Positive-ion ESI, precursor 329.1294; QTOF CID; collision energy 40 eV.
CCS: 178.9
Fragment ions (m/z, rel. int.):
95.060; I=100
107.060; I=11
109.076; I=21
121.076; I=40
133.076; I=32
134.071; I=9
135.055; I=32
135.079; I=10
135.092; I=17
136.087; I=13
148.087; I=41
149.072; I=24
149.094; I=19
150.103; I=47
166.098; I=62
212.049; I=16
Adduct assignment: [M+H]+
Formulas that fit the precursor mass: C11H17FN8OS (-2.7 ppm), C21H16N2O2 (+2.9 ppm), C13H20N4O4S (+4.9 ppm), C8H21ClN8O2S (+7.5 ppm); 59 CHNOPSFCl formulas within 10 ppm
Identify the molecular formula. C13H20N4O4S
Name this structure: (3R,4S)-N-methyl-4-(1-methyl-1H-pyrazol-4-yl)-1-(oxetane-3-sulfonyl)pyrrolidine-3-carboxamide
What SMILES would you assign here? CNC(=O)C1CN(S(=O)(=O)C2COC2)CC1c1cnn(C)c1
